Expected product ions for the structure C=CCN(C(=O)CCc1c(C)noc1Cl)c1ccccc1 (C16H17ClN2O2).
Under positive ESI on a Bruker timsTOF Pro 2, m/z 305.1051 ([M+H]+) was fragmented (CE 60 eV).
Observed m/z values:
[75.9953]=71|[77.0390]=80|[80.0502]=16|[91.0548]=73|[92.0494]=18|[93.0579]=43|[102.0109]=16|[104.0497]=20|[106.0658]=29|[115.0547]=74|[117.0576]=51|[118.0654]=76|[130.0654]=100|[132.0809]=16|[134.0969]=18|[156.0813]=19
Collision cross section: 164.2
